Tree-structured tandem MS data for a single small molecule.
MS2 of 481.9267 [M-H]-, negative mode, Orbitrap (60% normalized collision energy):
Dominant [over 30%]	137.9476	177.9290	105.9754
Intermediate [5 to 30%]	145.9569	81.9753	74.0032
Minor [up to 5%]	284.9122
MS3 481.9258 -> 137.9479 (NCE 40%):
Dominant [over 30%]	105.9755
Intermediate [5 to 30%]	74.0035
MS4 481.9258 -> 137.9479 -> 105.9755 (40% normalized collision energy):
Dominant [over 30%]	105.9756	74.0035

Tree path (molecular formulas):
C18H10Cl2N3O3S3- -(C13H10Cl2N2O3S)-> C5NS2- -(S)-> C5NS-
Question: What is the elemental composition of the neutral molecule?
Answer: C18H11Cl2N3O3S3
Question: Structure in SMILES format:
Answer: CS(=O)(=O)c1ccc(NC(=O)c2cc(C#N)c(Sc3c(Cl)cncc3Cl)s2)cc1
